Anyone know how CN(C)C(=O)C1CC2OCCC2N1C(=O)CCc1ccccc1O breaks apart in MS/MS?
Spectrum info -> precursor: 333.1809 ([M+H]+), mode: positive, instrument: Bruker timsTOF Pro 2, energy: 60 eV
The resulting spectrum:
{131.0503, 95} {121.0706, 84} {121.0657, 378} {112.0768, 999} {107.0497, 383} {103.0528, 68} {94.0654, 901} {77.0400, 239}
